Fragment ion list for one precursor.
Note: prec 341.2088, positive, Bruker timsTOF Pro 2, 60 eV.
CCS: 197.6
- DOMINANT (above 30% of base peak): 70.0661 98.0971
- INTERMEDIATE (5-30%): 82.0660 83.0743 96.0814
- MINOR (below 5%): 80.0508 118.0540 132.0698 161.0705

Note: [M+H]+ assumed; M = 341.2088 - 1.0073 = 340.2015 Da.
Mass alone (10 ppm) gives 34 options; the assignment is C18H24N6O, error +1.1 ppm, RDBE 10.
Fragment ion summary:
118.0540 C7H6N2+, loss of C11H19N4O
98.0971 C6H12N+, loss of C12H13N5O
96.0814 C6H10N+, loss of C12H15N5O
83.0743 C5H9N+, loss of C13H16N5O
82.0660 C5H8N+, loss of C13H17N5O
80.0508 C5H6N+, loss of C13H19N5O
70.0661 C4H8N+, loss of C14H17N5O
Conclusion: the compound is c1(NC2CC2)ccc(C(=O)Nc2cnn(C3CCN(C)CC3)c2)cn1, formula C18H24N6O.
